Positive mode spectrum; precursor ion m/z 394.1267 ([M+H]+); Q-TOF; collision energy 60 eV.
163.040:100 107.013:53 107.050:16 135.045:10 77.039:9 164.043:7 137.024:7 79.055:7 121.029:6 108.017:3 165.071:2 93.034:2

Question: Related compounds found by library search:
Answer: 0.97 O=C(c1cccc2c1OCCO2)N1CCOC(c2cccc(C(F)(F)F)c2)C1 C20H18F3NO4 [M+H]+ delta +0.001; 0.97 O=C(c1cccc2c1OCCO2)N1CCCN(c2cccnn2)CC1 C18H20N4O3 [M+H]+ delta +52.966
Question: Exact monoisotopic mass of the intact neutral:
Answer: 393.1188
Question: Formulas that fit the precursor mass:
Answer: C20H18F3NO4 (+1.6 ppm), C11H26ClFN5O3PS (+7.0 ppm), C20H24ClNO3S (+7.3 ppm); 139 CHNOPSFCl formulas within 10 ppm
Question: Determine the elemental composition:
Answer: C20H18F3NO4
Question: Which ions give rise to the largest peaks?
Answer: 107.013 C6H3O2+
Question: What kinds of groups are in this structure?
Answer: amide, benzene ring, morpholine, trifluoromethyl
Question: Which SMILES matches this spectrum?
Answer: O=C(c1cccc2c1OCCO2)N1CCOC(c2ccc(C(F)(F)F)cc2)C1
